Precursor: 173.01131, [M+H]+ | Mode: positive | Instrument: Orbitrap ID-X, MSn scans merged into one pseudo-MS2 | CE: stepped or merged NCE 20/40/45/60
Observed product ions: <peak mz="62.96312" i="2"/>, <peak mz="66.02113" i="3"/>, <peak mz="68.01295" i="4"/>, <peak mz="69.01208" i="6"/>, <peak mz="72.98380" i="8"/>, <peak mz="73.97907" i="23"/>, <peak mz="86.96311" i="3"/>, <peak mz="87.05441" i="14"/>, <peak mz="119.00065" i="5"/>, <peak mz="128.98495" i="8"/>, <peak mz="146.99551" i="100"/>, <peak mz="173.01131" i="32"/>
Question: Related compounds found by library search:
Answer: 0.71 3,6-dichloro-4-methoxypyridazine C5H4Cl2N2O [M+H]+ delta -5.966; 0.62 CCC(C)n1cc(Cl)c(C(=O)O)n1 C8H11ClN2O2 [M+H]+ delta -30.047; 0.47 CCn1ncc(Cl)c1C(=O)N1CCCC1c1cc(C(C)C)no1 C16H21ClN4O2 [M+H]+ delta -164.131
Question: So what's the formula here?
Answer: C6H5ClN2O2
Question: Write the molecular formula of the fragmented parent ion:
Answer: C6H6ClN2O2+
Question: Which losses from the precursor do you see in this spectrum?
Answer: C2H2 (acetylene) to 146.99551
Question: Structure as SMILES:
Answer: Clc1cc2c(nn1)OCCO2
